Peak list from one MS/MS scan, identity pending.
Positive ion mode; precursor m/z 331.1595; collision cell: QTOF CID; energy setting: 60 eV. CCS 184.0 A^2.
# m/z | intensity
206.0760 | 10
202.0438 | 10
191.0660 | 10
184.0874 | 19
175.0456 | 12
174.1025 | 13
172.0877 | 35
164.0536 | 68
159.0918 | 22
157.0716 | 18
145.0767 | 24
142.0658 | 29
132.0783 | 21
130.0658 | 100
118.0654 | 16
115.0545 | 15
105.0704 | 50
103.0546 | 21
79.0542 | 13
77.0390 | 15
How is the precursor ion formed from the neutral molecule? [M+H]+. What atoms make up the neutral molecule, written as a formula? C17H22N4OS. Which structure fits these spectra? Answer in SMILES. Cc1ccc(C)c(-n2cnnc2SCC(=O)NC(C)C2CC2)c1.
